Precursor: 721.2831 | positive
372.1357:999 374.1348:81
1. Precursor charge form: [2M+Na]+
2. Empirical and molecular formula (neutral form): C17H23N3O3S
3. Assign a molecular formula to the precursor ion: C34H46N6NaO6S2+
4. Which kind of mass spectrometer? Bruker timsTOF Pro 2
5. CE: 40 eV
6. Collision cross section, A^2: 262.2
